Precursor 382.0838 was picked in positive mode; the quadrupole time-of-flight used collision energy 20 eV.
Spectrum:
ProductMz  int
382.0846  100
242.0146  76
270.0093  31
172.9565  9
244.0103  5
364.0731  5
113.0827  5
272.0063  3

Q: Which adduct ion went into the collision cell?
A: [M+H]+
Q: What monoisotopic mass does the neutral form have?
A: 381.0759
Q: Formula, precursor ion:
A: C16H18Cl2N5O2+
Q: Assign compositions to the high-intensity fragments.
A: 364.0731 C16H16Cl2N5O+; 270.0093 C12H10Cl2NO2+; 242.0146 C11H10Cl2NO+; 172.9565 C7H3Cl2O+; 113.0827 C4H9N4+
Q: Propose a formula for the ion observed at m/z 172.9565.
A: C7H3Cl2O+
Q: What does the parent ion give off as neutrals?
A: H2O (water) to 364.0731
Q: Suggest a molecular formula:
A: C16H17Cl2N5O2
Q: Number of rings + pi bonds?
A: 10
Q: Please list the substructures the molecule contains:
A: amide; benzene ring; pyrrolidine; aryl chloride
Q: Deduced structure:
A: Cn1cnnc1CNC(=O)C1CCCN1C(=O)c1cc(Cl)ccc1Cl
